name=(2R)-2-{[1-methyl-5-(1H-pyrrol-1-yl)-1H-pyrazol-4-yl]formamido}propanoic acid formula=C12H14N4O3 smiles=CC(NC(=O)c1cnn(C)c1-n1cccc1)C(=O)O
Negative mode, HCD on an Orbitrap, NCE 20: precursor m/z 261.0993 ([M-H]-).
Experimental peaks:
strong (>30%): 261.099 [C12H13N4O3-]
medium (5-30%): 66.034 [C4H4N-] 146.072 [C8H8N3-] 114.019 [C4H4NO3-] 79.030 [C4H3N2-] 97.040
weak (<5%): 150.067 [C7H8N3O-] 93.045 [C5H5N2-]
